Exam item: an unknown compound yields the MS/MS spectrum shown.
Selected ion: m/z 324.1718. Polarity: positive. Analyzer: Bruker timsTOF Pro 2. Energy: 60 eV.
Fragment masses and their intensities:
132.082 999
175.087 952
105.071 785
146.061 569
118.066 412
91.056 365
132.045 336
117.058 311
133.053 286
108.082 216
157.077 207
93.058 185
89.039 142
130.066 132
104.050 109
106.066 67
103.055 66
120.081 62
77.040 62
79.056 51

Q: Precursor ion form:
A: [M+H]+
Q: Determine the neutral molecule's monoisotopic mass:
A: 323.1634
Q: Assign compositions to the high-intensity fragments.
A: 175.087 C10H11N2O+, 146.061 C9H8NO+, 133.053 C8H7NO+, 132.082 C9H10N+, 132.045 C8H6NO+, 118.066 C8H8N+, 117.058 C8H7N+, 91.056 C7H7+
Q: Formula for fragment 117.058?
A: C8H7N+
Q: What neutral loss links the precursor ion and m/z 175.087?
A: C9H11NO
Q: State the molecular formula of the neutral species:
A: C19H21N3O2
Q: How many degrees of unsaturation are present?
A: 11
Q: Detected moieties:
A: amide; lactam; aniline nitrogen; benzene ring
Q: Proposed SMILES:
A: Cc1ccccc1NC(=O)CC(C)Nc1ccc2c(c1)C(=O)NC2
Q: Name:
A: N-(2-methylphenyl)-3-[(3-oxo-2,3-dihydro-1H-isoindol-5-yl)amino]butanamide
